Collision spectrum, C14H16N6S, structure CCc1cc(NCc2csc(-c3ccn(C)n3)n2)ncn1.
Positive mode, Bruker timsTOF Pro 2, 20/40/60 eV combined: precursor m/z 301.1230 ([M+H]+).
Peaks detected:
178.0439 100 C8H8N3S+
301.1234 33 C14H17N6S+
108.0560 29 C5H6N3+
70.9951 13
180.0404 6
124.0874 2 C6H10N3+
Collision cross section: 177.2
